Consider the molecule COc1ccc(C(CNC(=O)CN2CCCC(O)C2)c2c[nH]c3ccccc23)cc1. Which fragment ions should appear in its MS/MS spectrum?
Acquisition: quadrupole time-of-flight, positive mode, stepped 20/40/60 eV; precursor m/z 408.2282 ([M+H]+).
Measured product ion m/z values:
m/z | 84.0813 | 96.0812 | 114.0918 | 250.1231 | 273.1602 | 291.1708 | 408.2289
Abundance | 3 | 13 | 100 | 3 | 3 | 38 | 45
CCS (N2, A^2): 201.8
